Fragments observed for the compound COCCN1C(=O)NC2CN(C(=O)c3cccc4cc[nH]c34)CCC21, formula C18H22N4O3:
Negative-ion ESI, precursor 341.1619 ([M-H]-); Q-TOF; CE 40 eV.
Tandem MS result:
m/z, Abundance
80.0511, 2
115.0426, 2
116.0507, 19
117.0661, 5
141.0460, 28
144.0453, 2
159.0558, 100
169.0410, 3
171.0570, 7
173.0718, 5
195.0929, 2
205.0763, 13
213.1031, 3
222.1032, 7
223.0875, 46
240.1142, 57
298.1556, 4
341.1628, 2
CCS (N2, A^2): 184.3
